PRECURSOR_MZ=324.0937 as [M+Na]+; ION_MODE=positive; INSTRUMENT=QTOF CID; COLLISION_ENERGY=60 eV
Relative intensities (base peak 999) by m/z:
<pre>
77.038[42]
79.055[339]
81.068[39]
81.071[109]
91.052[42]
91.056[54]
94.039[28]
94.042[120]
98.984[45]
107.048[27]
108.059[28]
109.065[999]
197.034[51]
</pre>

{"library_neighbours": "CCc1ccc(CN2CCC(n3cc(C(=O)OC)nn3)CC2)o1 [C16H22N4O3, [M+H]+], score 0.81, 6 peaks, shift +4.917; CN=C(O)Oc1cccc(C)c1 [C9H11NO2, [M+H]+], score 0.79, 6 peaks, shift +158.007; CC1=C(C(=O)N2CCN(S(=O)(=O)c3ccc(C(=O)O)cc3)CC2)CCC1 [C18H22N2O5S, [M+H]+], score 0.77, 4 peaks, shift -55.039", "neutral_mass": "301.1038", "candidate_formulas": "C13H14F3N3O2 (+2.2 ppm), C12H25Cl2NOS (+3.6 ppm), C18H17ClFN (+3.7 ppm), C11H25ClNO2PS (+4.2 ppm), C11H19N5OS2 (+4.6 ppm); 37 CHNOPSFCl formulas within 10 ppm", "formula": "C13H14F3N3O2", "fragments": "197.034 C11H5N2O2+; 109.065 C7H9O+; 81.071 C6H9+; 79.055 C6H7+; 77.038 C6H5+", "groups": "amide, furan, pyrazole, trifluoromethyl", "smiles": "Cc1ccc(C(C)NC(=O)Cn2ccc(C(F)(F)F)n2)o1"}
